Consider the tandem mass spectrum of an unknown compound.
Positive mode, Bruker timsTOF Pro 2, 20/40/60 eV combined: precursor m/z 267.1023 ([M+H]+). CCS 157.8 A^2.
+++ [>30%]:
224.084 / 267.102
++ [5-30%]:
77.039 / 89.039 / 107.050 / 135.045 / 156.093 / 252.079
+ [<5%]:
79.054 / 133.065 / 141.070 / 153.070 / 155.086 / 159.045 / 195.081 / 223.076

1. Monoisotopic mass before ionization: 266.0943
2. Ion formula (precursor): C17H15O3+
3. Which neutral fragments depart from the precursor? CH3 (a methyl radical) to 252.079
4. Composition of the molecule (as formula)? C17H14O3
5. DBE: 11
6. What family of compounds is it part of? Phenylpropanoids and polyketides / Flavonoids
7. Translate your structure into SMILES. COc1ccc(-c2cc(=O)c3cc(C)ccc3o2)cc1
